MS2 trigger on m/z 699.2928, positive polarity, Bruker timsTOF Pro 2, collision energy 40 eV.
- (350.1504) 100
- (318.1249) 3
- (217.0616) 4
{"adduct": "[2M+H]+", "formula": "C20H19N3O3", "precursor_ion": "C40H39N6O6+", "fragments": "350.1504 C20H20N3O3+; 217.0616 C11H9N2O3+", "name": "1-{3-[5-(methoxymethyl)-1,3,4-oxadiazol-2-yl]benzoyl}-6-methyl-2,3-dihydro-1H-indole", "smiles": "COCc1nnc(-c2cccc(C(=O)N3CCc4ccc(C)cc43)c2)o1"}
